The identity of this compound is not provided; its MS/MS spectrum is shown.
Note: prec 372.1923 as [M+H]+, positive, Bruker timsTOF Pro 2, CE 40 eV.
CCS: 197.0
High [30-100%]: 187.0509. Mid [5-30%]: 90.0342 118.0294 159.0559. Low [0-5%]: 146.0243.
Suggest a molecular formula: C20H25N3O4. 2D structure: CCOC(=O)CCC1CCCN(C(=O)c2ccc(-c3nnc(C)o3)cc2)C1.
